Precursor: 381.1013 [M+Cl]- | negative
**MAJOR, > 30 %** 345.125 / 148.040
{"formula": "C21H18N2O3", "fragments": "345.125 C21H17N2O3-; 148.040 C8H6NO2-", "groups": "amide, phenol, benzene ring, pyridine", "smiles": "c1ccc(C)c(NC(=O)c2cncc(-c3ccc4c(c3)CCO4)c2)c1O", "instrument": "Orbitrap ID-X", "collision_energy": "NCE 15/20/60 merged"}
